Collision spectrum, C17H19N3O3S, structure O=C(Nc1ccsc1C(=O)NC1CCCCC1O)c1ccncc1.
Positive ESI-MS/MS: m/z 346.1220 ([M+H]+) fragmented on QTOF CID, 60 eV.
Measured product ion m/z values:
HIGH [> 30 %] at m/z 231.0233, 203.0282, 151.9809.
MID [5–30 %] at m/z 187.0335, 185.0169, 175.0330, 155.0608, 148.0219, 131.0609, 106.0298, 93.0584, 80.0503, 79.0430, 78.0351.
LOW [≤ 5 %] at m/z 135.0142, 105.0461.
